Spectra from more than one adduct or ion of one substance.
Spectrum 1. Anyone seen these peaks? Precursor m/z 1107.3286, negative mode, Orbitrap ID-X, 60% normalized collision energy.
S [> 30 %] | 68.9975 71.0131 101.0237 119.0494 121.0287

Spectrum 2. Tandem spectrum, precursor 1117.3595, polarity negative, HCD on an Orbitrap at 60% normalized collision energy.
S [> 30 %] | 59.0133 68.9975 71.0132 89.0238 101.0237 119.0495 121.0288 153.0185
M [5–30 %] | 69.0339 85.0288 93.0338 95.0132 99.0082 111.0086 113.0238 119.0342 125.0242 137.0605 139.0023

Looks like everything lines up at 1072.3592 from 1107.3286 as [M+Cl]-, 1072.3613 from 1117.3595 as [M+HCOO]- neutral.
1. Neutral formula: C48H64O27
2. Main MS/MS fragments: from the [M+Cl]- precursor, 101.0237 C4H5O3-, 71.0131 C3H3O2-, 68.9975 C3HO2-
3. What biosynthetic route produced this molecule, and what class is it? Terpenoids / Monoterpenoids
4. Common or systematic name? GI-3
5. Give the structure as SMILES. CC=C1C(OC2OC(CO)C(O)C(O)C2O)OC=C(C(=O)OC)C1CC(=O)OCC1OC(OCCc2ccc(OC(=O)CC3C(C(=O)OC)=COC(OC4OC(CO)C(O)C(O)C4O)C3=CC)cc2)C(O)C(O)C1O
